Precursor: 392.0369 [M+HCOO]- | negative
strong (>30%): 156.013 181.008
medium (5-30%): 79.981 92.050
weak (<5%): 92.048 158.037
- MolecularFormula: C15H13N3O3S2
- Main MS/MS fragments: 156.013 C6H6NO2S-
- Output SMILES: NC(=O)CN(c1nc2ccccc2s1)S(=O)(=O)c1ccccc1
- Instrument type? Bruker timsTOF Pro 2
- CE: 40 eV
- CCS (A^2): 186.6
